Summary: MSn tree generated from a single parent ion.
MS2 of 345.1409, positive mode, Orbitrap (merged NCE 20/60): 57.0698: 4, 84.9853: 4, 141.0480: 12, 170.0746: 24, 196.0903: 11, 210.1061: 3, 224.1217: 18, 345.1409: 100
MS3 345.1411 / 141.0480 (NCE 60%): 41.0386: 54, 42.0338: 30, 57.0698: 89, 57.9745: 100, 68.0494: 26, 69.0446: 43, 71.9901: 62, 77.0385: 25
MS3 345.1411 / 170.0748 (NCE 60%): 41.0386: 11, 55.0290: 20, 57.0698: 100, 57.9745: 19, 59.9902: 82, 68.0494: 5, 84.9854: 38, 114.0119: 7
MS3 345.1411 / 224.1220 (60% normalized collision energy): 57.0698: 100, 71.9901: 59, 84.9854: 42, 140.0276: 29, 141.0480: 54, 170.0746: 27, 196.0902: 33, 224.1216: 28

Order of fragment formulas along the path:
C14H25N4O2S2+, minus C8H16N2O2S gives C6H9N2S+
C14H25N4O2S2+, minus C7H13NO2S gives C7H12N3S+
C14H25N4O2S2+, minus C3H7NO2S gives C11H18N3S+
How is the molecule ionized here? [M+H]+
Write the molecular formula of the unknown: C14H24N4O2S2
Proposed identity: N-[1-(5-tert-butyl-1,3,4-thiadiazol-2-yl)piperidin-3-yl]cyclopropanesulfonamide
Write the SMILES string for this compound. CC(C)(C)c1nnc(N2CCCC(NS(=O)(=O)C3CC3)C2)s1
